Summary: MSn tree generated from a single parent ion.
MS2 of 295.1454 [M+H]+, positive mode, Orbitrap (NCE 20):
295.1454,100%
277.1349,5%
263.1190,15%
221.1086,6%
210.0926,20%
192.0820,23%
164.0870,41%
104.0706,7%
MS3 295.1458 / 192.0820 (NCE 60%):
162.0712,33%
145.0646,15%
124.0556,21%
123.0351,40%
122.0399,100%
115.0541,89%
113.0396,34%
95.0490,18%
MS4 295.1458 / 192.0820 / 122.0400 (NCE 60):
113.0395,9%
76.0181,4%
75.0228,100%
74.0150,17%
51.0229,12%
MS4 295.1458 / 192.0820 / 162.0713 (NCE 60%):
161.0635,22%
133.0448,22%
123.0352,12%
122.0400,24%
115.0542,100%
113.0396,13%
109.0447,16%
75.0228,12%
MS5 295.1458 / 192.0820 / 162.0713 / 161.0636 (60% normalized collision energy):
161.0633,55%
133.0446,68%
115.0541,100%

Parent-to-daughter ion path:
C15H20FN2O3+, minus C4H9NO2 gives C11H11FNO+, minus C4H6O gives C7H5FN+
C15H20FN2O3+, minus C4H9NO2 gives C11H11FNO+, minus CH2O gives C10H9FN+, minus H gives C10H8FN+
From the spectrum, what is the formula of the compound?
C15H19FN2O3
SMILES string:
COC(=O)CCNC(=O)C1CCN(c2ccccc2F)C1
